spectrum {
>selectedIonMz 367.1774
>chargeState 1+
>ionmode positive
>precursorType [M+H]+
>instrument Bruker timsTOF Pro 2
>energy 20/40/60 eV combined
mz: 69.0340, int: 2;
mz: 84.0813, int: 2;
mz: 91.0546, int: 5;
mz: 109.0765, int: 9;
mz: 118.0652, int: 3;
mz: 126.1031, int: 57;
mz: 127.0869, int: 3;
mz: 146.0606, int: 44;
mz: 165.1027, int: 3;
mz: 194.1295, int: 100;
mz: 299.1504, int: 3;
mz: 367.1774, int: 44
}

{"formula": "C20H22N4O3", "smiles": "O=C1Cc2ccc(CC(=O)N3CCCC(c4noc(C5CC5)n4)C3)cc2N1"}
